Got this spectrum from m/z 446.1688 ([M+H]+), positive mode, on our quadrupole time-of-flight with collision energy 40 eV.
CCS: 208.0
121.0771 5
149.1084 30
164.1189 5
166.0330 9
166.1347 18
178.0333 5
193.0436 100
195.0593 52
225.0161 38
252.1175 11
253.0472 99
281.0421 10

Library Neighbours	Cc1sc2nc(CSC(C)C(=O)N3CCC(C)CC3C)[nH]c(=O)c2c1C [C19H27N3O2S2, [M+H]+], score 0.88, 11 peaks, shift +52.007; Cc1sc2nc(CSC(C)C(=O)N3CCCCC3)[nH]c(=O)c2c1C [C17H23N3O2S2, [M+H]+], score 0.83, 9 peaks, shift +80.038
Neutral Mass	445.1606
Formula	C21H27N5O2S2
Fragments	253.0472 C11H13N2OS2+, 252.1175 C12H18N3OS+, 225.0161 C9H9N2OS2+, 195.0593 C9H11N2OS+, 193.0436 C9H9N2OS+, 166.1347 C9H16N3+, 164.1189 C9H14N3+, 149.1084 C9H13N2+
Rdbe	11
Smiles	Cc1sc2nc(CSC(C)C(=O)N3CCCCC3c3cnn(C)c3)[nH]c(=O)c2c1C
